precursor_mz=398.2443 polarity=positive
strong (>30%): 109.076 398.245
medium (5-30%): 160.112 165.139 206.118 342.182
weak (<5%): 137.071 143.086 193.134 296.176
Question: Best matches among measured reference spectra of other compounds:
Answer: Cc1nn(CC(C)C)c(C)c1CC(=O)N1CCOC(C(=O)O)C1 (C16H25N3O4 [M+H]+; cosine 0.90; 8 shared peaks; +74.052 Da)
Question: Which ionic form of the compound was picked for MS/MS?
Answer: [M+H]+
Question: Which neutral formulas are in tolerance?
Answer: C23H31N3O3 (+1.2 ppm), C17H37Cl2N5O (-1.2 ppm), C13H32FN9O2S (-3.4 ppm), C19H27N9O (+8.0 ppm); 48 CHNOPSFCl formulas within 10 ppm
Question: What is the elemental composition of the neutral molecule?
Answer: C23H31N3O3
Question: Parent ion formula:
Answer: C23H32N3O3+
Question: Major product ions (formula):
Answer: 165.139 C10H17N2+, 160.112 C11H14N+, 109.076 C6H9N2+
Question: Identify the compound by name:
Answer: 1-{2-[3,5-dimethyl-1-(2-methylpropyl)-1H-pyrazol-4-yl]acetyl}-4-phenylpiperidine-4-carboxylic acid
Question: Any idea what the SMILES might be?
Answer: C1CN(C(=O)Cc2c(C)nn(CC(C)C)c2C)CCC1(C(=O)O)c1ccccc1
Question: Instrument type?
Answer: Bruker timsTOF Pro 2
Question: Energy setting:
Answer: stepped 20/40/60 eV
Question: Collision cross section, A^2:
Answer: 207.6
